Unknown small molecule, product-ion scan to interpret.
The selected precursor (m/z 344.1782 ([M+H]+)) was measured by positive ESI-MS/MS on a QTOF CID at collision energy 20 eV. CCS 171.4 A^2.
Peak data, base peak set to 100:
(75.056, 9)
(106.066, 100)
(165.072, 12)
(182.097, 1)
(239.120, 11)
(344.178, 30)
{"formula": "C19H22FN3O2", "smiles": "CN(CCc1ccncc1)C(=O)NC1CCCOc2c(F)cccc21"}
